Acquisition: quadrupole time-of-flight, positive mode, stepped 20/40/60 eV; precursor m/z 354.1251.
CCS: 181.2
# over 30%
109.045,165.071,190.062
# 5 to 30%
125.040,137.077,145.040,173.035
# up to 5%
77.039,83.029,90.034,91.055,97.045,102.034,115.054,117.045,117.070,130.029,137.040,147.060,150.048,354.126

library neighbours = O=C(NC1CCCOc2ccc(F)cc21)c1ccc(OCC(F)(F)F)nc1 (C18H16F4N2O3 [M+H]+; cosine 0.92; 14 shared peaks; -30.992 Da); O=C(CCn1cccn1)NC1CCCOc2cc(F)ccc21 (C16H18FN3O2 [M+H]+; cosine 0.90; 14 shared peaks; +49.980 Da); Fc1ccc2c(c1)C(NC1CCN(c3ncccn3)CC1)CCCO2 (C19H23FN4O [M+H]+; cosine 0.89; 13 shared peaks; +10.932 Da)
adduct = [M+H]+
candidate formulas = C13H24ClN3O4S (+0.6 ppm), C19H16FN3O3 (+0.7 ppm), C7H16F5N9S (+2.5 ppm), C14H17ClFN7O (+3.1 ppm); 82 CHNOPSFCl formulas within 10 ppm
formula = C19H16FN3O3
diagnostic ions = 109.045 = fluorobenzyl
smiles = O=C(NC1CCCOc2ccc(F)cc21)c1n[nH]c(=O)c2ccccc12
